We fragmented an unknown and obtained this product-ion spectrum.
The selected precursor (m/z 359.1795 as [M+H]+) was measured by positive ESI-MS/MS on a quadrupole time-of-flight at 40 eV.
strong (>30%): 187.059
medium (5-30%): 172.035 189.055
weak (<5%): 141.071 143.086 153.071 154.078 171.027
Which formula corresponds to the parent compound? C20H26N2O2S. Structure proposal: Cc1ccc(C(NC(=O)CN2CCOCC2(C)C)c2cccs2)cc1. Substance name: 2-(3,3-dimethylmorpholin-4-yl)-N-[(4-methylphenyl)(thiophen-2-yl)methyl]acetamide.
